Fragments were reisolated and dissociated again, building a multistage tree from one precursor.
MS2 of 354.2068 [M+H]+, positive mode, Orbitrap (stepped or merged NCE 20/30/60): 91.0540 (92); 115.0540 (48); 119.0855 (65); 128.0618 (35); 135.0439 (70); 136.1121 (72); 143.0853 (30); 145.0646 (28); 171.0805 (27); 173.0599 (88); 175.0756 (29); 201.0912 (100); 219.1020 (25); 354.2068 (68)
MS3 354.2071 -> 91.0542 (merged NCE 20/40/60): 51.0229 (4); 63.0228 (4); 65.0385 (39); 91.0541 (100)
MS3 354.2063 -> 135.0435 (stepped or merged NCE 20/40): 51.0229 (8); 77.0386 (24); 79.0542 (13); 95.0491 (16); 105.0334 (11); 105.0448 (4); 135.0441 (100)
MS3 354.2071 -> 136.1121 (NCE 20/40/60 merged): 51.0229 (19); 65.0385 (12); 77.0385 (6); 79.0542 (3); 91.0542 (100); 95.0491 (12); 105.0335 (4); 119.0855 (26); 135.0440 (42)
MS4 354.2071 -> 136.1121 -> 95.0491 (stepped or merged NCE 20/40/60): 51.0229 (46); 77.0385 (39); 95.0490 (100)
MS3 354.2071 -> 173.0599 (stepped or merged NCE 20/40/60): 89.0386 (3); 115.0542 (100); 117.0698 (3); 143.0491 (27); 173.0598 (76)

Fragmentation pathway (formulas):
C22H28NO3+ -(C15H21NO3)-> C7H7+
C22H28NO3+ -(C14H21NO)-> C8H7O2+
C22H28NO3+ -(C13H14O3)-> C9H14N+
C22H28NO3+ -(C11H19NO)-> C11H9O2+
Formula: C22H27NO3
Smiles: CC(CNCC1(c2ccc3c(c2)OCO3)CCOCC1)c1ccccc1
